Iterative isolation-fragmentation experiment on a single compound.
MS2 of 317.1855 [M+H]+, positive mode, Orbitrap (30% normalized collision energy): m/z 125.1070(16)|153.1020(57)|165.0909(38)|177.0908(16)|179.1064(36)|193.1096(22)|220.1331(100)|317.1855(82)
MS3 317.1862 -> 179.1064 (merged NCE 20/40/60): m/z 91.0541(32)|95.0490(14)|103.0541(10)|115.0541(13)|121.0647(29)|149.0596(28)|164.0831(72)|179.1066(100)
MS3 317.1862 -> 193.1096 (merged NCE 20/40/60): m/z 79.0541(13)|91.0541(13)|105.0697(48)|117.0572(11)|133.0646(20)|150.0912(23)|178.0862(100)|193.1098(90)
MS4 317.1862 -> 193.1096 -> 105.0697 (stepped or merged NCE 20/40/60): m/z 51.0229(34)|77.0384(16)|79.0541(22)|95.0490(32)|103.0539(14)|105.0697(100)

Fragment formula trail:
C18H25N2O3+ -(C7H10N2O)-> C11H15O2+
C18H25N2O3+ -(C7H10NO)-> C11H15NO2+ -(C3H6NO2)-> C8H9+
formula: C18H24N2O3
smiles: COc1cc2c(cc1OC)CN(C1CCN(C3CC3)C1=O)CC2
